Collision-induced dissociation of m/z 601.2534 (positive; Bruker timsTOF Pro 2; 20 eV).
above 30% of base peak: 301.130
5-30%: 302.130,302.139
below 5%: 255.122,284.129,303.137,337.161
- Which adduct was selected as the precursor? [2M+H]+
- Formula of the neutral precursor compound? C15H16N4O3
